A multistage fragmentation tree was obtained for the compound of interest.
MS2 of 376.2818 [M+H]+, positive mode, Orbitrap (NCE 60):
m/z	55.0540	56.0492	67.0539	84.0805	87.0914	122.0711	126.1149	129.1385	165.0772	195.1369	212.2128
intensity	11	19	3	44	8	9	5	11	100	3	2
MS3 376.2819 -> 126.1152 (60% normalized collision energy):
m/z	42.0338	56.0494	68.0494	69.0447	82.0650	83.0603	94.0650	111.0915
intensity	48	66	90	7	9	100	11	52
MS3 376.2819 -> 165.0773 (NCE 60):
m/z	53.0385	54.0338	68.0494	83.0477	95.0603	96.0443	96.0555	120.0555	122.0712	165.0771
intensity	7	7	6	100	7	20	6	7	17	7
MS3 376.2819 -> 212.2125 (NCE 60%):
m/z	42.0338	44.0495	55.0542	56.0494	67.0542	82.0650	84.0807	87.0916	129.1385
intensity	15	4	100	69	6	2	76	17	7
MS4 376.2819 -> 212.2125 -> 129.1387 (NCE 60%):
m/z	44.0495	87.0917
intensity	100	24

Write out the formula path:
C19H34N7O+ -(C12H20N5O)-> C7H14N2+
C19H34N7O+ -(C12H25N3)-> C7H9N4O+
C19H34N7O+ -(C7H8N4O)-> C12H26N3+ -(C5H9N)-> C7H17N2+
Q: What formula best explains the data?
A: C19H33N7O
Q: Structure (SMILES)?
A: CC(C)N1CCN(C2CCN(C(=O)NC3CCc4ncnn4C3)CC2)CC1
